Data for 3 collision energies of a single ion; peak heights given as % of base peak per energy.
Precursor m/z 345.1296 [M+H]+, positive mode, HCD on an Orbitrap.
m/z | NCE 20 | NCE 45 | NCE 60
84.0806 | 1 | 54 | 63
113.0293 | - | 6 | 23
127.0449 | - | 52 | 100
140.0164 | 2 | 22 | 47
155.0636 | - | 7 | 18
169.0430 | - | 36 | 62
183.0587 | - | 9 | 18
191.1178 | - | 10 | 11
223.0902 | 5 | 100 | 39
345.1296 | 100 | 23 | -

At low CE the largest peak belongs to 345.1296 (C15H25N2O3S2+); by high CE, 127.0449 (C6H9NS+) is largest.
Q: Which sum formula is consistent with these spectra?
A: C15H24N2O3S2
Q: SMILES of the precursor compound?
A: c1(C(=O)N2CCC(S(=O)(=O)CC(C)C)CC2)sc(C)nc1C
